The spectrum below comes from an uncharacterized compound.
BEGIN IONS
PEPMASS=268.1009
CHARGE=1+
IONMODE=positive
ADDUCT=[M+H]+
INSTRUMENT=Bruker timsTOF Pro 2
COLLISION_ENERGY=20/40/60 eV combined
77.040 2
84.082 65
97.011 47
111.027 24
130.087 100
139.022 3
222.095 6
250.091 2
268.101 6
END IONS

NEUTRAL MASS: 267.0929
PRECURSOR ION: C13H18NO3S+
FRAGMENTS: 222.095 C12H16NOS+; 139.022 C7H7OS+; 130.087 C6H12NO2+; 111.027 C6H7S+; 97.011 C5H5S+; 84.082 C5H10N+
NEUTRAL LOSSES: CH2O2 (formic acid (or H2O + CO)) to 222.095
DIAGNOSTIC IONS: 84.082 = tetrahydropyridinium (piperidine type)
FORMULA: C13H17NO3S
RDBE: 6
GROUPS: carboxylic acid; amide; piperidine; thiophene
SMILES: O=C(O)C1CCCCN1C(=O)CCc1ccsc1
NAME: (2R)-1-[3-(thiophen-3-yl)propanoyl]piperidine-2-carboxylic acid
